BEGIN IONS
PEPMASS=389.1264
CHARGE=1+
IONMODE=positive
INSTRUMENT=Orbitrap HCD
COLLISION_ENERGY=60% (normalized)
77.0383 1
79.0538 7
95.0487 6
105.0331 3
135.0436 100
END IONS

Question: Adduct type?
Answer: [M+H]+
Question: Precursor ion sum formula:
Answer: C20H22ClN2O4+
Question: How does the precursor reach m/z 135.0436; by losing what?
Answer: C12H15ClN2O2
Question: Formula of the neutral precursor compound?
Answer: C20H21ClN2O4
Question: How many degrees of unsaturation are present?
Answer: 11
Question: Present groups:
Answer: amide; tertiary amine; benzene ring; piperazine; aryl chloride
Question: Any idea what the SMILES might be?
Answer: O=C(COc1ccc(Cl)cc1)N1CCN(Cc2ccc3c(c2)OCO3)CC1
Question: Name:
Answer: fipexide
